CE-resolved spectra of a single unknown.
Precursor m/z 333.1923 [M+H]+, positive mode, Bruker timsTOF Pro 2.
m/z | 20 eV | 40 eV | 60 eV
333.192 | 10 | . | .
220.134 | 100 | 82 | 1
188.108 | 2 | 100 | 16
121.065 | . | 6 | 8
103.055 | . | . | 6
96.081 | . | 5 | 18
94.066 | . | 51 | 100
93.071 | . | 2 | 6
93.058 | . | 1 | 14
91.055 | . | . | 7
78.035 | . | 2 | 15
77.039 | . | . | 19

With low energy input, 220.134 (C13H18NO2+) is the prominent product ion; with high energy input, 94.066 (C6H8N+) is.
What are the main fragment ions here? 220.134 C13H18NO2+; 188.108 C12H14NO+; 96.081 C6H10N+; 94.066 C6H8N+; 93.058 C6H7N+; 78.035 C5H4N+; 77.039 C6H5+
Top-ranked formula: C17H24N4O3
Common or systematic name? 4-ethyl-3-[(2S,4S)-4-methoxy-1-(2-phenoxyethyl)pyrrolidin-2-yl]-4,5-dihydro-1H-1,2,4-triazol-5-one
Suggested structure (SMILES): CCn1c(C2CC(OC)CN2CCOc2ccccc2)n[nH]c1=O
